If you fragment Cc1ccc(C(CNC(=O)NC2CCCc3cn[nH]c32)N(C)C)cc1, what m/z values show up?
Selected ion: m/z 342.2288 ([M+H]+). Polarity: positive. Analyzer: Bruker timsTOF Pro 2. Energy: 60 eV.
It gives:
# mz, I(rel), ion
77.038, 7, C6H5+
91.054, 7, C7H7+
94.066, 27, C6H8N+
115.055, 9, C9H7+
117.070, 16, C9H9+
119.074, 13, 
121.077, 100, C7H9N2+
134.097, 19, C9H12N+
Ion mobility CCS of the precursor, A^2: 188.2
